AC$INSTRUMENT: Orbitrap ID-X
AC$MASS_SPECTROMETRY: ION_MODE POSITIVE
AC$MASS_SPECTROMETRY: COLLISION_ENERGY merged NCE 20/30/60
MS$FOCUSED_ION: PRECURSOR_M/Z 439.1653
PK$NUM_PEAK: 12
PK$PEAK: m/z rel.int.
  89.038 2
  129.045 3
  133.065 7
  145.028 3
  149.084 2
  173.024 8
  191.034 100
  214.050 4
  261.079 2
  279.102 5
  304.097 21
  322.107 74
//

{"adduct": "[M+H]+", "formula": "C27H22N2O4", "fragments": "322.107 C19H16NO4+; 304.097 C19H14NO3+; 214.050 C12H8NO3+; 173.024 C10H5O3+; 133.065 C9H9O+", "groups": "amide; methoxy; benzene ring; indole", "smiles": "COc1ccc(C(CNC(=O)c2cc3ccccc3oc2=O)c2c[nH]c3ccccc23)cc1"}
